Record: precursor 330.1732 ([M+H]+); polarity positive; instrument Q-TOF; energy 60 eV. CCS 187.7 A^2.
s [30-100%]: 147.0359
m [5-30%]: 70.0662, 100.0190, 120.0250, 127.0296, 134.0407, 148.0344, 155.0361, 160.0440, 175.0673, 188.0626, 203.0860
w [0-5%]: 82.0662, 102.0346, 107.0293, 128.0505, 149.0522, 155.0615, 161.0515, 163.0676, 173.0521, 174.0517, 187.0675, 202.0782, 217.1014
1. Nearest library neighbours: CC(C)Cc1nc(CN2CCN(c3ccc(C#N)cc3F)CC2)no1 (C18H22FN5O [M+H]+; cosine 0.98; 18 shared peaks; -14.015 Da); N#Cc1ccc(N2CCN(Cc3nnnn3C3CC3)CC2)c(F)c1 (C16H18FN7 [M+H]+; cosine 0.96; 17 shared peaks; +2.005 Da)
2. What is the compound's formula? C17H20FN5O
3. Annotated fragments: 188.0626 C10H7FN3+; 147.0359 C8H4FN2+; 120.0250 C7H3FN+
4. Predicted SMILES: n1oc(C(C)C)nc1CN1CCN(c2ccc(C#N)cc2F)CC1
